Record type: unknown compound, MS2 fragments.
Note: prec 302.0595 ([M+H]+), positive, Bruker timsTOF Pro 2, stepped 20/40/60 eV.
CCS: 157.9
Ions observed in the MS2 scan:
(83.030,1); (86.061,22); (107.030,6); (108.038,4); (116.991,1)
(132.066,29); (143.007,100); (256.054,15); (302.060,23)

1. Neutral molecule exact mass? 301.0517
2. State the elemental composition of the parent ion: C13H14ClFNO4+
3. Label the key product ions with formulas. 143.007 C7H5ClF+, 132.066 C5H10NO3+, 86.061 C4H8NO+
4. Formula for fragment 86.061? C4H8NO+
5. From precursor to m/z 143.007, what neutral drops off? C6H9NO4
6. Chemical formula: C13H13ClFNO4
7. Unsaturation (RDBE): 7
8. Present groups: carboxylic acid; amide; benzene ring; morpholine; aryl fluoride; aryl chloride
9. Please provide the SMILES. Fc1cccc(Cl)c1CC(=O)N1CCOC(C(=O)O)C1
